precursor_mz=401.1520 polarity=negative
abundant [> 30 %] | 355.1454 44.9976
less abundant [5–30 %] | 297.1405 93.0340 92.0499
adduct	[M+HCOO]-
neutral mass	356.1536
candidate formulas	C12H23ClF2N6O2 (-0.3 ppm), C20H21FN2O3 (+0.5 ppm), C12H22F6N2O3 (+0.9 ppm), C13H21FN8OS (-1.4 ppm), C15H24F4N2OS (-2.1 ppm); 35 CHNOPSFCl formulas within 5 ppm
formula	C20H21FN2O3
fragments	355.1454 C20H20FN2O3-, 297.1405 C18H18FN2O-, 93.0340 C6H5O-, 92.0499 C6H6N-
neutral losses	CH2O2 (formic acid from the adduct) to 355.1454
groups	amide; lactam; benzene ring; aryl fluoride
smiles	O=C(COc1ccccc1)NCC1CC(=O)N(Cc2ccc(F)cc2)C1
instrument	Orbitrap ID-X
collision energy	stepped or merged NCE 15/20/60
